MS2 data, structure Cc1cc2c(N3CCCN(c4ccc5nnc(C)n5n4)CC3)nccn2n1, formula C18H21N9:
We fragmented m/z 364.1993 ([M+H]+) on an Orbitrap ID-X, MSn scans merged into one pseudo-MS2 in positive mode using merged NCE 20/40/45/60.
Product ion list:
{"peaks": [[52.0181, 3], [57.0447, 5], [65.0385, 7, "C5H5+"], [66.0337, 4], [92.0494, 4], [118.0525, 3], [120.0555, 7, "C6H6N3+"], [135.0665, 8, "C6H7N4+"], [150.0661, 8], [161.0821, 21, "C8H9N4+"], [162.0774, 13, "C7H8N5+"], [176.0933, 3, "C8H10N5+"], [187.0979, 10, "C10H11N4+"], [188.0931, 35, "C9H10N5+"], [189.1134, 44, "C10H13N4+"], [190.1087, 17, "C9H12N5+"], [215.1293, 32, "C12H15N4+"], [364.1990, 100, "C18H22N9+"]]}
